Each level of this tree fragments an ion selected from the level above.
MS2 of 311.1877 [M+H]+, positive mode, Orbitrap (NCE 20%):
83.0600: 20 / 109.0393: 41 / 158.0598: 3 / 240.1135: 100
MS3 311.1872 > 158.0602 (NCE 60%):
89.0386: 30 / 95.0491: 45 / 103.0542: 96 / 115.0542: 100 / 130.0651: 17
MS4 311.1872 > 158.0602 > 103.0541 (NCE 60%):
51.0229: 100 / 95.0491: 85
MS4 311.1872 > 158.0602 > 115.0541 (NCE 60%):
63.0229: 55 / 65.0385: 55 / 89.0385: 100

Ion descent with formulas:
C18H23N4O+ -(C8H15N3)-> C10H8NO+ -(C2HNO)-> C8H7+
C18H23N4O+ -(C8H15N3)-> C10H8NO+ -(CHNO)-> C9H7+
{"formula": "C18H22N4O", "smiles": "Cn1cc(C(=O)Nc2ccc(C3CC3NCC3CC3)cc2)cn1"}
